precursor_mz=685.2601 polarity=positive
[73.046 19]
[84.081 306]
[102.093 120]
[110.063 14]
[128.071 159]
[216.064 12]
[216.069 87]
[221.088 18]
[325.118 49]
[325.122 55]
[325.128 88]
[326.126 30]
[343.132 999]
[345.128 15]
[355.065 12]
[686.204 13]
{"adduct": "[2M+H]+", "formula": "C15H22N2O5S", "diagnostic_ions": "84.081 = tetrahydropyridinium (piperidine type)", "smiles": "CS(=O)(=O)c1ccc(OCCNC(=O)N2CCCC(O)C2)cc1", "name": "3-hydroxy-N-[2-(4-methanesulfonylphenoxy)ethyl]piperidine-1-carboxamide", "instrument": "Bruker timsTOF Pro 2", "collision_energy": "stepped 20/40/60 eV", "ccs": "239.1"}
